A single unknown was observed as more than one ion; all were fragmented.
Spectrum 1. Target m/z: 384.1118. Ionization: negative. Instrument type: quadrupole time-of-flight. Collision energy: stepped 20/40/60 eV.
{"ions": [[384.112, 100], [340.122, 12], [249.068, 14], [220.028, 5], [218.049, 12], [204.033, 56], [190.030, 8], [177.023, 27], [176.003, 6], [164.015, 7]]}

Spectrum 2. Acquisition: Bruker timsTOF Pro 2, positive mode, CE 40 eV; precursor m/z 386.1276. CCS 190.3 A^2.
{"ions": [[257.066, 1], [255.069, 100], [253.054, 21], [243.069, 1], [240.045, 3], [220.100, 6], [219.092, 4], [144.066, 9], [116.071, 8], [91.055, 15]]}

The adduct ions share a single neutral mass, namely 385.1191 from 384.1118 as [M-H]-; 385.1203 from 386.1276 as [M+H]+.
Which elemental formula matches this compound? C20H20ClN3O3. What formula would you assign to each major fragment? from the [M-H]- precursor, 340.122 C19H19ClN3O-; 218.049 C11H9ClN3-; 204.033 C10H7ClN3-; 177.023 C9H6ClN2-; 176.003 C8H3ClN3-. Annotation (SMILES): O=C(O)C1COCCN1Cc1nc2cc(Cl)ccc2n1Cc1ccccc1.
